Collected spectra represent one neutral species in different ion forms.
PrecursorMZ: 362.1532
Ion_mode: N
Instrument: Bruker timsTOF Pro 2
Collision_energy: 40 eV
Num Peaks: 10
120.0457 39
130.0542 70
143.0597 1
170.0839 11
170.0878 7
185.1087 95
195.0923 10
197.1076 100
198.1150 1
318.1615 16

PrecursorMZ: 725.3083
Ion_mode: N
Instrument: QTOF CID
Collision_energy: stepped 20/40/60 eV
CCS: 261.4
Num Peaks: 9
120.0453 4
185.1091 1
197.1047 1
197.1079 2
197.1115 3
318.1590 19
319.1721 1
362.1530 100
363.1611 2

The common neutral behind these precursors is 363.1605 from 362.1532 as [M-H]-; 363.1578 from 725.3083 as [2M-H]-.
Neutral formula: C21H21N3O3
Top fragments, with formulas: from the [M-H]- precursor, 318.1615 C20H20N3O-; 197.1076 C13H13N2-; 185.1087 C12H13N2-; 130.0542 C8H6N2-; 120.0457 C7H6NO-
Structure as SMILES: O=C(O)c1ccc(C(=O)N2CCC(Cc3nc4ccccc4[nH]3)CC2)cc1
